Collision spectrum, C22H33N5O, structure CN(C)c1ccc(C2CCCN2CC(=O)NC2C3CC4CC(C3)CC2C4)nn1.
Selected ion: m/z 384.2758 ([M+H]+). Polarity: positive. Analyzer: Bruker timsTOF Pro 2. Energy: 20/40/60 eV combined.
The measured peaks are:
135.1176 | 39 (C10H15+); 164.1190 | 12 (C9H14N3+); 174.1036 | 9 (C10H12N3+); 176.1191 | 32 (C10H14N3+); 177.1160 | 11 (C9H13N4+); 205.1457 | 100 (C11H17N4+); 233.1406 | 14 (C12H17N4O+); 261.1974 | 12 (C16H25N2O+); 384.2772 | 92 (C22H34N5O+)
CCS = 202.2
